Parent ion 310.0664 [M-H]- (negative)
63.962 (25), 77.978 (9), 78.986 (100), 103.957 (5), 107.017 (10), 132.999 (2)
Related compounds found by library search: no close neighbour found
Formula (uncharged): C13H14FN3O3S
Annotated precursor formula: C13H13FN3O3S-
Q: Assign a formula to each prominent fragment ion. 107.017 C3H7O2S-; 103.957 C2O3S-; 78.986 CH3O2S-; 77.978 CH2O2S-; 63.962 O2S-
What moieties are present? amide, sulfone, benzene ring, pyrazole, aryl fluoride
Write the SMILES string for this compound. O=S(=O)(CC)CC(=O)Nc1ccc(-n2cccn2)c(F)c1
Instrument: Bruker timsTOF Pro 2
CE: 60 eV
Collision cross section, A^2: 170.8
